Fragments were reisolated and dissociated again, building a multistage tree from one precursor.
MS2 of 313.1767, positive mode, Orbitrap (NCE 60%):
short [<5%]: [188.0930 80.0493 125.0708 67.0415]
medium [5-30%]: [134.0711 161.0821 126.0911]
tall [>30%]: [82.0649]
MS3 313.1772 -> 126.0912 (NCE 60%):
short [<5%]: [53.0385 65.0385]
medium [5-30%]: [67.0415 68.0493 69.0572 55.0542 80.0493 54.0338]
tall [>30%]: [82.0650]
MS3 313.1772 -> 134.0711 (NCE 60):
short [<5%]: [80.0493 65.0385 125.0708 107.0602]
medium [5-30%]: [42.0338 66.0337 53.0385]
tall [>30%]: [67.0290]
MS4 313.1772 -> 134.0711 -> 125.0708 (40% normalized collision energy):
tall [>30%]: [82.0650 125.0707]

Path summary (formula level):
C16H21N6O+ -(C9H13N3O)-> C7H8N3+
1. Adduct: [M+H]+
2. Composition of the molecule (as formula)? C16H20N6O
3. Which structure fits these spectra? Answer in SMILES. Cc1cc(C)n2ncc(-c3noc(CCC4CCNC4)n3)c2n1
